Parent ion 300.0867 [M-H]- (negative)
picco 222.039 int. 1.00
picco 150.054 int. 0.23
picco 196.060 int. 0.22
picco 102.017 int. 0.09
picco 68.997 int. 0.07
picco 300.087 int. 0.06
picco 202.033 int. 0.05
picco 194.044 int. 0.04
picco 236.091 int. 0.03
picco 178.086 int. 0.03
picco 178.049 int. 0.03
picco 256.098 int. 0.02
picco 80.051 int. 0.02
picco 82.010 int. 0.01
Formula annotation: C11H15F4NO4. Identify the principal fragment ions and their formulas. 202.033 C8H6F2NO3-, 196.060 C7H9F3NO2-, 150.054 C6H7F3N-, 102.017 C4H2F2N-, 68.997 CF3-. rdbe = 3. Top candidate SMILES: O=C(O)C1CC(C(F)(F)F)CCN1C(=O)OCCCF. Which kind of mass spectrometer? Bruker timsTOF Pro 2. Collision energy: 20/40/60 eV combined. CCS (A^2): 158.5.
